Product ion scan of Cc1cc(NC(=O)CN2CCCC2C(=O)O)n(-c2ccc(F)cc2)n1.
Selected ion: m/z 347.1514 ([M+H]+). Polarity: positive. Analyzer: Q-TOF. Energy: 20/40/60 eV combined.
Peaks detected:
above 30% of base peak: m/z 347.1520, 192.0942, 128.0716, 100.0768
5-30%: m/z 301.1473, 151.0677, 124.0565, 70.0669
Ion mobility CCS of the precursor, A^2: 176.4
